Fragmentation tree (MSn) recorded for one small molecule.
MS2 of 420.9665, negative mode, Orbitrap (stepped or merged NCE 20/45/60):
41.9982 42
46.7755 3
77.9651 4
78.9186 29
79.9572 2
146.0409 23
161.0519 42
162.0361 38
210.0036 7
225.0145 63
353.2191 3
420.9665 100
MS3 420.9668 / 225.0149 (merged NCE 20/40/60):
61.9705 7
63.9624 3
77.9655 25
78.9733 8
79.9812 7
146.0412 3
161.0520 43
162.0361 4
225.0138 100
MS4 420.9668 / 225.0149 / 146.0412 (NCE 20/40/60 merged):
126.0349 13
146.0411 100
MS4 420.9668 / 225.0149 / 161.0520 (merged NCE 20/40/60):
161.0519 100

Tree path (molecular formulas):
C17H11BrFN2O3S-, minus C8H5BrO gives C9H6FN2O2S-, minus HNO2S gives C9H5FN-
- which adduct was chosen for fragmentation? [M-H]-
- Molecular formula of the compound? C17H12BrFN2O3S
- Identify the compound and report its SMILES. O=C(Cc1ccc(Br)cc1)NS(=O)(=O)c1ccc(F)c2ncccc12
